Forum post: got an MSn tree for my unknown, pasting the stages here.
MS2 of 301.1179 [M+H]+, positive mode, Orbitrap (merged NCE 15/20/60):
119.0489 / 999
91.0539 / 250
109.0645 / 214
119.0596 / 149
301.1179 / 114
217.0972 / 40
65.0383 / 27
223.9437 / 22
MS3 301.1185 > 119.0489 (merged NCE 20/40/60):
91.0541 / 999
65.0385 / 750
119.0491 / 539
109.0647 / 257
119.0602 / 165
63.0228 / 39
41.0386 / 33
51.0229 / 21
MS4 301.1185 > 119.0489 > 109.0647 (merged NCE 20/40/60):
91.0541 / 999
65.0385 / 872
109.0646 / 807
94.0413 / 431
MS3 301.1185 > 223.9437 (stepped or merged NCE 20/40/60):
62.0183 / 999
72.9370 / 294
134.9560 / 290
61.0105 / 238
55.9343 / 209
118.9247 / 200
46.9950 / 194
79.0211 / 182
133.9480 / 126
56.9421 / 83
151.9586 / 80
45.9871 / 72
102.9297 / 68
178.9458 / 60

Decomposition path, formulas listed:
C16H17N2O4+ -(C8H10N2O3)-> C8H7O+
formula	C16H16N2O4
smiles	C(C)(=NNC(=O)c1cccc(C)c1)c1c(O)cc(C)oc1=O
